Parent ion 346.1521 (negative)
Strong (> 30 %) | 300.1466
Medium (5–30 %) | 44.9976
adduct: [M+HCOO]-
neutral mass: 301.1539
candidate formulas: C15H19N5O2 (+0.1 ppm), C15H27NOS2 (+1.6 ppm), C10H22F3N5S (-3.0 ppm), C10H19F4N5O (+4.4 ppm), C14H23NO6 (+4.5 ppm); 11 CHNOPSFCl formulas within 5 ppm
formula: C15H19N5O2
fragments: 300.1466 C15H18N5O2-
neutral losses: CH2O2 (formic acid from the adduct) to 300.1466
rdbe: 9
smiles: O=C(NCCNc1cc(-n2cccc2)ncn1)C1CCCO1
instrument: Orbitrap ID-X
collision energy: NCE 20%
